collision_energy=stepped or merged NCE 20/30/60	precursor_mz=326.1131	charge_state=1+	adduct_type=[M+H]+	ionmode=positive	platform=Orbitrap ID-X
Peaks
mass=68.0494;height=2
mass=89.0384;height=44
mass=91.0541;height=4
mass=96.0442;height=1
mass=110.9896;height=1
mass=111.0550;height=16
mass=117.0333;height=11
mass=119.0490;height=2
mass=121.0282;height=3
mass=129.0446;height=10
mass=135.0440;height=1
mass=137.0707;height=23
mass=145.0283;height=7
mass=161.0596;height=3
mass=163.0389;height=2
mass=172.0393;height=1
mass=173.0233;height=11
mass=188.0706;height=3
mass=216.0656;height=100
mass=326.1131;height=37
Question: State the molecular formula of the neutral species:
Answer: C17H15N3O4
Question: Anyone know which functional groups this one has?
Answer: amide, benzene ring
Question: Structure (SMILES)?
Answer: c12ccccc1oc(C(=O)NCCn1nc(C)ccc1=O)cc2=O
